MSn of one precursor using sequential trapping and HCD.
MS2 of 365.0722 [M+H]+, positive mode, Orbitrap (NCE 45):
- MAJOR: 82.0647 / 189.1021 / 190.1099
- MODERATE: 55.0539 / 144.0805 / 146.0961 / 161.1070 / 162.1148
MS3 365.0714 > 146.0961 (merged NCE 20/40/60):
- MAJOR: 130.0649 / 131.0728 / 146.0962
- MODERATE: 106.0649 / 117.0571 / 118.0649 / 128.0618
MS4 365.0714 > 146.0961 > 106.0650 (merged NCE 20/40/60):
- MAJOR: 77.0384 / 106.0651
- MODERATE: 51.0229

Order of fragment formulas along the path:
C17H18ClN2O3S+ -(C7H6ClNO3S)-> C10H12N+ -(C3H4)-> C7H8N+
Top-ranked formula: C17H17ClN2O3S
Which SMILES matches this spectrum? c1cccc(Cl)c1S(=O)(=O)Nc1ccc(N2CCCCC2=O)cc1
